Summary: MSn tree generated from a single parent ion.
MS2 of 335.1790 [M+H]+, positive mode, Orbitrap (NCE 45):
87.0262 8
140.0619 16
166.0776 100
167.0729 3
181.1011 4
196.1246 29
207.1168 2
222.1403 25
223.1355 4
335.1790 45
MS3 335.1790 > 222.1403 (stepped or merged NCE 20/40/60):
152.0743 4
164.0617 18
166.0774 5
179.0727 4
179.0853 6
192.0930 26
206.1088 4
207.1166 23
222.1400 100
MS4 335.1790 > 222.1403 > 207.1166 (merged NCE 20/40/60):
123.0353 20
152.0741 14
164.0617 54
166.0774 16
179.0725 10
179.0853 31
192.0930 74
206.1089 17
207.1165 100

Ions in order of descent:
C16H21F2N6+ -(C4H4FN3)-> C12H17FN3+ -(CH3)-> C11H14FN3+
formula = C16H20F2N6
smiles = CC(C)(C)c1ncnc(N2CCN(c3ncncc3F)CC2)c1F
